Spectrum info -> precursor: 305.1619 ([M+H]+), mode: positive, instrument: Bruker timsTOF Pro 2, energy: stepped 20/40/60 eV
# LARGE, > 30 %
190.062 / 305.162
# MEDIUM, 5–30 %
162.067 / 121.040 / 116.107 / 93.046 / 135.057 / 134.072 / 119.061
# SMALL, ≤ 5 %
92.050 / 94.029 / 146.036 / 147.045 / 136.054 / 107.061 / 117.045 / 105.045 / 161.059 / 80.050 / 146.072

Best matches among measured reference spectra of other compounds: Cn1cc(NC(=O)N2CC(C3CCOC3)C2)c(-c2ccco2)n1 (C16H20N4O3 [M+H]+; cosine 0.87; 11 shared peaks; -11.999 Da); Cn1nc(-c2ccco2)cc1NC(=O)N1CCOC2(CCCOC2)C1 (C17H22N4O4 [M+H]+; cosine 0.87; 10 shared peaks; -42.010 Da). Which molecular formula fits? C15H20N4O3. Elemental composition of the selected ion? C15H21N4O3+. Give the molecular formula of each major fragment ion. 190.062 C9H8N3O2+; 162.067 C8H8N3O+; 121.040 C6H5N2O+. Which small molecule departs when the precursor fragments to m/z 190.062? C6H13NO. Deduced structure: CC1COCCN(C(=O)Nc2cn(C)nc2-c2ccco2)C1. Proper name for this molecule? N-[3-(furan-2-yl)-1-methyl-1H-pyrazol-4-yl]-6-methyl-1,4-oxazepane-4-carboxamide.
